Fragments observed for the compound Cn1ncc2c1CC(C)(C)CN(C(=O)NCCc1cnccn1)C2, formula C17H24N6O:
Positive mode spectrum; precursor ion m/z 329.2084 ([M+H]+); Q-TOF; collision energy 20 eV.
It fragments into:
W [below 5%]: 107.0611 [C6H7N2+]. M [5-30%]: 109.0767 [C6H9N2+]. S [above 30% of base peak]: 180.1504 [C10H18N3+], 329.2087 [C17H25N6O+], 150.0670 [C7H8N3O+], 206.1291 [C11H16N3O+].
Ion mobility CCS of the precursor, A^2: 178.3
